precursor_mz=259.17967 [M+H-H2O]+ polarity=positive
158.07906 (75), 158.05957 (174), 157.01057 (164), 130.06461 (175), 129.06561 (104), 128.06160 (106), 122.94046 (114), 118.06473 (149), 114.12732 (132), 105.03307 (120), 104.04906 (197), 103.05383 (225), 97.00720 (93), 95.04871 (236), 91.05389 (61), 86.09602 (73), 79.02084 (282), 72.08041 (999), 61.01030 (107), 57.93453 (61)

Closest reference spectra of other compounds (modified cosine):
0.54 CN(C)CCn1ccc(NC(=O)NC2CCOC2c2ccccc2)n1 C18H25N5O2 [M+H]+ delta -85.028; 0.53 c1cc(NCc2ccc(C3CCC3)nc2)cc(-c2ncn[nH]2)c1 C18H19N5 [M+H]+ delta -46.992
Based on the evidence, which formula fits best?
C16H24N2O2
Which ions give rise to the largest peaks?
130.06461 C9H8N+, 104.04906 C7H6N+, 103.05383 C8H7+, 95.04871 C6H7O+, 72.08041 C4H10N+
Putative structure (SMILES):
COc1ccc(C2C(CNC(C)=O)CCCN2C)cc1
Instrument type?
Orbitrap ID-X
Energy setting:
NCE 60
